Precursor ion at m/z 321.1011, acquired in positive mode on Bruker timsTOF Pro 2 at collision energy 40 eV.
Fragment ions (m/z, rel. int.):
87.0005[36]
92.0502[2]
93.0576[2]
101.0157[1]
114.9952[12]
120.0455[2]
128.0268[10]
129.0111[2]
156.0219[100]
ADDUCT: [M+H]+
NEUTRAL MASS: 320.0928
PRECURSOR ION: C16H18ClN2O3+
FRAGMENTS: 156.0219 C7H7ClNO+; 128.0268 C6H7ClN+
FORMULA: C16H17ClN2O3
RDBE: 9
GROUPS: alcohol, methoxy, aniline nitrogen, benzene ring, pyridine, aryl chloride
NAME: {4-[(5-chloro-6-methoxypyridin-3-yl)methyl]-3,4-dihydro-2H-1,4-benzoxazin-2-yl}methanol
SMILES: COc1ncc(CN2CC(CO)Oc3ccccc32)cc1Cl
